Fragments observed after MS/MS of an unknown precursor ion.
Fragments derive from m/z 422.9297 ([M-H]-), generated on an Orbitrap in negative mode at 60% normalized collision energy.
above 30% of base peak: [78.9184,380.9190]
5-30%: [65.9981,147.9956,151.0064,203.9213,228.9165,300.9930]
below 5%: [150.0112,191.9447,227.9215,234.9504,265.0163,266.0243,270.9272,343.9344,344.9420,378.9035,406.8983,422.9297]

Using [M-H]-, the arithmetic 422.9297 + 1.0073 gives 423.9370 Da for M.
The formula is C17H11BrCl2N2O2 (-2.6 ppm, RDBE 12).
Taking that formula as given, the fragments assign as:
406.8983 C16H6BrCl2N2O2-, loss of CH4
380.9190 C15H8BrCl2N2O-, loss of C2H2O
300.9930 C15H7Cl2N2O-, loss of C2H3BrO
265.0163 C15H6ClN2O-, loss of C2H4BrClO
234.9504 C9H4BrN2O-, loss of C8H6Cl2O
78.9184 Br-, loss of C17H10Cl2N2O2; bromide
Which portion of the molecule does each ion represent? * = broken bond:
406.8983 *C(=O)c1c(Nc2ccc(Cl)cc2)[nH]c2c(Br)ccc(Cl)c2c1=O
380.9190 *c1c(Nc2ccc(Cl)cc2)[nH]c2c(Br)ccc(Cl)c2c1=O
300.9930 *c1c(Nc2ccc(Cl)cc2)[nH]c2c(*)ccc(Cl)c2c1=O
Hence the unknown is c12c(Cl)ccc(Br)c1[nH]c(Nc1ccc(Cl)cc1)c(C(C)=O)c2=O, corresponding to C17H11BrCl2N2O2.
